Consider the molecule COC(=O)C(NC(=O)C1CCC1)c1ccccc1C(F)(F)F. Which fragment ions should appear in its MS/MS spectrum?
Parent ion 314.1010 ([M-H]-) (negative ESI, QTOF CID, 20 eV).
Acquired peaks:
254.083 (100, C15H12NO3-), 192.045 (63), 254.045 (12, C12H7F3NO2-), 189.020 (8), 195.069 (6, C13H9NO-), 196.075 (5, C13H10NO-)
Collision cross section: 162.6
